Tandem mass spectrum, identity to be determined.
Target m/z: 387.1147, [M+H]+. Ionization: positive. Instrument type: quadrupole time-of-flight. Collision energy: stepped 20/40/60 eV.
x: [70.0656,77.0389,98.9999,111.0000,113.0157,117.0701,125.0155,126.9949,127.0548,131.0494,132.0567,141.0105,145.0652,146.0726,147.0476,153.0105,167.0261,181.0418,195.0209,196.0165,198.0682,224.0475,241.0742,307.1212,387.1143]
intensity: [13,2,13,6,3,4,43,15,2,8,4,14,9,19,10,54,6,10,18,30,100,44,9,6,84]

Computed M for [M+H]+: 387.1147 - 1.0073 = 386.1074
Elemental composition C17H23ClN2O4S (+1.9 ppm, RDBE 7), picked from 161 formulas within 10 ppm.
Taking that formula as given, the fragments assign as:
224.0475 C11H11ClNO2+, loss of C6H13NO2S
198.0682 C10H13ClNO+, loss of C7H11NO3S
196.0165 C9H7ClNO2+, loss of C8H17NO2S
153.0105 C8H6ClO+, loss of C9H18N2O3S
125.0155 C7H6Cl+, loss of C10H18N2O4S; chlorobenzyl
Assign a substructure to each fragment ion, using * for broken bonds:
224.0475 *C(=O)N1CCC(Oc2ccccc2Cl)C1
198.0682 *N1CCC(Oc2ccccc2Cl)C1
The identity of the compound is c1ccc(OC2CCN(C(=O)NCC3(CS(C)(=O)=O)CC3)C2)c(Cl)c1, formula C17H23ClN2O4S.
